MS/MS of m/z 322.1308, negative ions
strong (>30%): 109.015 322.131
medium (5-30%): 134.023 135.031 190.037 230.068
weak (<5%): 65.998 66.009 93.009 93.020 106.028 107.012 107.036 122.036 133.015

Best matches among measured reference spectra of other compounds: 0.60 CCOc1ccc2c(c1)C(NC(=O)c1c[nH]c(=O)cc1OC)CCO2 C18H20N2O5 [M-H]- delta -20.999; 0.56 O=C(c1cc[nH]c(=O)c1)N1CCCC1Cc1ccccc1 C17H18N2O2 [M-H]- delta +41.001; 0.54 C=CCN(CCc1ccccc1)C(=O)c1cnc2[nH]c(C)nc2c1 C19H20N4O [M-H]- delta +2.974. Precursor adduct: [M-H]-. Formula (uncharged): C17H17N5O2. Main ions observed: 230.068 C10H8N5O2-; 135.031 C5H3N4O-; 134.023 C5H2N4O-. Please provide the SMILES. O=C(c1cc(=O)n2[nH]cnc2n1)N1CCC(Cc2ccccc2)C1. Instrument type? Orbitrap ID-X. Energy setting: merged NCE 20/60.
